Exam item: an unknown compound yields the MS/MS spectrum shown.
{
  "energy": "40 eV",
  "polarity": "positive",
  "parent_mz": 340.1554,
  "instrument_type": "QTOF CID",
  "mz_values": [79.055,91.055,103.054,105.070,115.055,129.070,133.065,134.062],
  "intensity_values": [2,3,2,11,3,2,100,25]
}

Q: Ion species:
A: [M+H]+
Q: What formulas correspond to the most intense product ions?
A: 134.062 C8H8NO+; 133.065 C9H9O+; 115.055 C9H7+; 105.070 C8H9+
Q: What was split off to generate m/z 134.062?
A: C12H14O3
Q: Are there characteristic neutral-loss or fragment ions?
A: 91.055 = benzyl/tropylium
Q: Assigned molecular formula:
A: C20H21NO4
Q: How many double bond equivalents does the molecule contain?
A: 11
Q: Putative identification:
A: methyl 2-[2-(3,4-dihydro-1H-2-benzopyran-1-yl)-N-methylacetamido]benzoate
Q: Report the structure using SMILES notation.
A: COC(=O)c1ccccc1N(C)C(=O)CC1OCCc2ccccc21
